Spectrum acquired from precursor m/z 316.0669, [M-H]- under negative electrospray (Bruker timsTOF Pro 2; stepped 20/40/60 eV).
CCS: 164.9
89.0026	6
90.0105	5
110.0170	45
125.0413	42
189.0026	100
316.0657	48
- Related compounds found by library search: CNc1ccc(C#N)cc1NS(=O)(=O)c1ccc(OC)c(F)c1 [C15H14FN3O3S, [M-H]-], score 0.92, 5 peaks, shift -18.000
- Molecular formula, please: C13H16FNO5S
- Identify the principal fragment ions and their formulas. 189.0026 C7H6FO3S-, 125.0413 C7H6FO-, 110.0170 C6H3FO-
- What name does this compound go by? 1-(4-fluoro-3-methoxybenzenesulfonyl)piperidine-2-carboxylic acid
- Translate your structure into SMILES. COc1cc(S(=O)(=O)N2CCCCC2C(=O)O)ccc1F
